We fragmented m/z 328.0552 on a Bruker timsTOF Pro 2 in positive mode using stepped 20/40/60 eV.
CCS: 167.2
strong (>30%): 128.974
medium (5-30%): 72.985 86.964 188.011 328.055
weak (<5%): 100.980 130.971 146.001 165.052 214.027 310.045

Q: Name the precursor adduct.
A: [M+H]+
Q: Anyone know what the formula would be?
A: C15H12ClF2NO3
Q: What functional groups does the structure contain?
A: amide, alcohol, benzene ring, pyrrolidine, furan, aryl fluoride, aryl chloride
Q: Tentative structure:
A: C1(c2ccc(F)c(F)c2)CC(O)CN1C(=O)c1ccoc1Cl
